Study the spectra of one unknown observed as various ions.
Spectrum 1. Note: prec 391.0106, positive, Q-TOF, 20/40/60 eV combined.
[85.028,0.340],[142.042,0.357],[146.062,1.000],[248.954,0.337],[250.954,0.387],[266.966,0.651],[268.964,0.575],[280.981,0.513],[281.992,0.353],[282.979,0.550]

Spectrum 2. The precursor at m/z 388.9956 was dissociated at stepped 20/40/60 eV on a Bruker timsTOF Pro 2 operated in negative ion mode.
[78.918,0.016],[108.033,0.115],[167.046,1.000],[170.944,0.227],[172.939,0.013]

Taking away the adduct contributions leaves 390.0033 from 391.0106 as [M+H]+, 390.0029 from 388.9956 as [M-H]-.
formula: C14H13BrF2N2O4
fragments: from the [M+H]+ precursor, 281.992 C12H10BrFNO+, 280.981 C12H10BrO3+, 85.028 C4H5O2+
smiles: COC(=O)C1=C(C)NC(=O)NC1c1cc(Br)ccc1OC(F)F
